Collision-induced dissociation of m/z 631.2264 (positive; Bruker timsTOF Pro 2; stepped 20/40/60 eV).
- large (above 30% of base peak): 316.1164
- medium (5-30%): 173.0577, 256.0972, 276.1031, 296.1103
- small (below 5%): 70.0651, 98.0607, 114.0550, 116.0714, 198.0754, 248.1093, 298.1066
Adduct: [2M+H]+
Formula: C15H16F3NO3
Smiles: O=C(CCc1cccc(C(F)(F)F)c1)NC1CC(C(=O)O)C1
